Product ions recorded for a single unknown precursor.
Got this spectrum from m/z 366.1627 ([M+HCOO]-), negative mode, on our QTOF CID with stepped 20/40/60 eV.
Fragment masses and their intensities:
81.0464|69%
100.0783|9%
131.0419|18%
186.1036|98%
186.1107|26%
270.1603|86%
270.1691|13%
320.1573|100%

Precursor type [M+HCOO]-; M(neutral) = 366.1627 - 44.9982 = 321.1645 Da.
Mass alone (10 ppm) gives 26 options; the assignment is C17H21F2N3O, error -2.4 ppm, RDBE 8.
Assign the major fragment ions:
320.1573 C17H20F2N3O-, loss of formic acid from the adduct (CH2O2)
270.1603 C16H20N3O-, loss of C2H2F2O2
186.1036 C11H12N3-, loss of C7H10F2O3
131.0419 C5H5F2N2-, loss of C13H17NO3
81.0464 C4H5N2-, loss of C14H17F2NO3
Fragments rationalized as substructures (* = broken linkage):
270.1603 *n1ccnc1CC(NC(=O)CCCC)c1ccccc1
186.1036 *NC(Cc1nccn1*)c1ccccc1
131.0419 *Cc1nccn1C(F)F
81.0464 *Cc1nccn1*
The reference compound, CCCCC(=O)NC(Cc1nccn1C(F)F)c1ccccc1, has the formula C17H21F2N3O.
